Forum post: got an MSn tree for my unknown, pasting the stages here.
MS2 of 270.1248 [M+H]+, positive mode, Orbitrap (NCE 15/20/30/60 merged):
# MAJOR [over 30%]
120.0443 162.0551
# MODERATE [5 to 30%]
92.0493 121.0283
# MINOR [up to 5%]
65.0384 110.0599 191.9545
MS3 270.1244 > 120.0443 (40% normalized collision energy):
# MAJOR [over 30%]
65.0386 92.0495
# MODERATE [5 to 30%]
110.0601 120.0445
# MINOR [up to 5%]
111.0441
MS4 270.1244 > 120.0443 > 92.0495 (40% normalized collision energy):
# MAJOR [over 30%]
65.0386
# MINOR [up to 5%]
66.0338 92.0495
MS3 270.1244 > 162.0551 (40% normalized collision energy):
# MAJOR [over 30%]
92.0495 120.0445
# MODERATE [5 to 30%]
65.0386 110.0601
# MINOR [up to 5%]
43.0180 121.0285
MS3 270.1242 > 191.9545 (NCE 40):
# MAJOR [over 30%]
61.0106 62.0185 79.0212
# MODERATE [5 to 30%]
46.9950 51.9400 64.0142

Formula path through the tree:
C15H16N3O2+ -(C8H10N2O)-> C7H6NO+ -(CO)-> C6H6N+
C15H16N3O2+ -(C6H8N2)-> C9H8NO2+
{"formula": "C15H15N3O2", "smiles": "CC(=O)Nc1ccc(C(=O)Nc2ccccc2N)cc1", "name": "Tacedinaline"}
